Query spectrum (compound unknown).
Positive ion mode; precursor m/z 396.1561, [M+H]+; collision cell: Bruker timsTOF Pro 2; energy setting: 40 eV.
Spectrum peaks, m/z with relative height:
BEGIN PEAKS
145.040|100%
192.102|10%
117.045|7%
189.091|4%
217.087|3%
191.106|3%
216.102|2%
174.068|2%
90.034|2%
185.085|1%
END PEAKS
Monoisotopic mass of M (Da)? 395.1481
Precursor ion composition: C21H22N3O5+
Fragment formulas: 192.102 C11H14NO2+, 145.040 C8H5N2O+, 117.045 C7H5N2+
Identify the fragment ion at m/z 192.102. C11H14NO2+
The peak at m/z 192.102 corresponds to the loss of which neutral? C10H8N2O3
From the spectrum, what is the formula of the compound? C21H21N3O5
How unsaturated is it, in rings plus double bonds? 13
What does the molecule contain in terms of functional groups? carboxylic acid, amide, methoxy, benzene ring, pyrazole
Inferred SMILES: c1ccc(C(=O)N2CCc3cc(OC)c(OC)cc3C2CC(=O)O)c2[nH]ncc12
